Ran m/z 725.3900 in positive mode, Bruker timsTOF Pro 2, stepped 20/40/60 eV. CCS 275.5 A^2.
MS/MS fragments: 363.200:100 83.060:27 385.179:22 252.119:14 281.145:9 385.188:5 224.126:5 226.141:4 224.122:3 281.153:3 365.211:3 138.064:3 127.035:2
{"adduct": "[2M+H]+", "neutral_mass": "362.1918", "precursor_ion": "C38H49F4N8O2+", "fragments": "363.200 C19H25F2N4O+; 226.141 C13H18F2N+; 83.060 C4H7N2+", "formula": "C19H24F2N4O", "rdbe": "9", "groups": "urea, benzene ring, piperidine, pyrazole, aryl fluoride", "smiles": "Cn1cc(CNC(=O)N2CCC(CCc3ccc(F)cc3F)CC2)cn1", "name": "4-[2-(2,4-difluorophenyl)ethyl]-N-[(1-methyl-1H-pyrazol-4-yl)methyl]piperidine-1-carboxamide"}
